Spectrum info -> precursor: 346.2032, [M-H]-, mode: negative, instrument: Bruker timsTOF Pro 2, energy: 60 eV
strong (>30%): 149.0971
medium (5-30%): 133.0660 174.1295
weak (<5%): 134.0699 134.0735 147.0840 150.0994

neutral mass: 347.2097
formula: C20H29NO4
rdbe: 7
smiles: Cc1ccc(C(C)C)c(OCC(=O)NC2CC(O)C23CCOCC3)c1
